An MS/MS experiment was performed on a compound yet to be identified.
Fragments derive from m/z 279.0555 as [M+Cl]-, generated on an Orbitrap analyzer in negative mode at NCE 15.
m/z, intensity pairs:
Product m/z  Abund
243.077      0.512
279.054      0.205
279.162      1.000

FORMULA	C10H13FN2O4
SMILES	Cc1cn(C2CC(F)C(CO)O2)c(=O)[nH]c1=O
NAME	Alovudine
